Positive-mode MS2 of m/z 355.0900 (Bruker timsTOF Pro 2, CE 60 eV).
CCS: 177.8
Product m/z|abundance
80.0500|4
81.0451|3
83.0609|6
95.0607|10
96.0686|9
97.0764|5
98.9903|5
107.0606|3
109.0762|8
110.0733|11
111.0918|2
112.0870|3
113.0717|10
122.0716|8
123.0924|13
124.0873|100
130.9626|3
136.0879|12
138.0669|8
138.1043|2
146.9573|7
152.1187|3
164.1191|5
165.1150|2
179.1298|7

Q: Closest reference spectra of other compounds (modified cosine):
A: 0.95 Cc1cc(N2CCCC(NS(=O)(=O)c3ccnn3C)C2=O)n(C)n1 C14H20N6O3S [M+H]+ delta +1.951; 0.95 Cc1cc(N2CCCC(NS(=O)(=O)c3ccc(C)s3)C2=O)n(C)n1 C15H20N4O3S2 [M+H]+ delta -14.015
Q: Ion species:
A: [M+H]+
Q: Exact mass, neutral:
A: 354.0820
Q: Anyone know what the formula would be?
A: C14H18N4O3S2
Q: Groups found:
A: lactam, sulfonamide, thiophene, pyrazole
Q: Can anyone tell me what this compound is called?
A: N-[1-(1,3-dimethyl-1H-pyrazol-5-yl)-2-oxopiperidin-3-yl]thiophene-2-sulfonamide
Q: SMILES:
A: Cc1cc(N2CCCC(NS(=O)(=O)c3cccs3)C2=O)n(C)n1
